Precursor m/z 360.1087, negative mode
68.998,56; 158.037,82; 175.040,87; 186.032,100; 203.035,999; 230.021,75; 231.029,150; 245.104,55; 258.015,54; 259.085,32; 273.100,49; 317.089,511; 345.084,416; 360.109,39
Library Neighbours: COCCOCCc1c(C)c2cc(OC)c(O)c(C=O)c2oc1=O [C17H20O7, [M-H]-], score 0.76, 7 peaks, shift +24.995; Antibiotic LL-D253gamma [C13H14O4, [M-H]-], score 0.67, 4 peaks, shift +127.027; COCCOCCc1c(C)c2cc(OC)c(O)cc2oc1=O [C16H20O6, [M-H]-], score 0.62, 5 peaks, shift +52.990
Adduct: [M-H]-
Candidate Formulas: C18H19NO7 (-0.5 ppm), C12H26ClFN3O2PS (+1.1 ppm), C9H16ClF4N9 (+1.8 ppm), C11H25ClN3O6P (-2.7 ppm), C12H25Cl2N3O5 (-3.2 ppm); 45 CHNOPSFCl formulas within 5 ppm
Formula: C18H19NO7
Fragments: 345.084 C17H15NO7-, 317.089 C16H15NO6-, 231.029 C12H7O5-, 230.021 C12H6O5-, 203.035 C11H7O4-, 186.032 C11H6O3-, 175.040 C10H7O3-, 158.037 C10H6O2-
Smiles: COc1cc2c(C)c(CC(=O)N3CCOCC3)c(=O)oc2c(C=O)c1O
Name: 7-Hydroxy-6-methoxy-4-methyl-3-(2-morpholino-2-oxoethyl)-2-oxo-2H-chromene-8-carbaldehyde
Instrument: Orbitrap ID-X
Collision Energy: NCE 45
